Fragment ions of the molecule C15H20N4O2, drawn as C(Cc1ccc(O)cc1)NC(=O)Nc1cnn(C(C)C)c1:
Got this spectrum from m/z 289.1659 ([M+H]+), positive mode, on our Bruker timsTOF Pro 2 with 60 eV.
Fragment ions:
mass/charge | 77.0393 | 82.0406 | 84.0561 | 91.0550 | 93.0705 | 102.0474 | 103.0548 | 110.0355 | 121.0653
Abund | 85 | 14 | 4 | 44 | 18 | 3 | 56 | 100 | 34
annotation | C6H5+ | C3H4N3+ | C3H6N3+ | C7H7+ | C7H9+ | C8H6+ | C8H7+ | C4H4N3O+ | C8H9O+
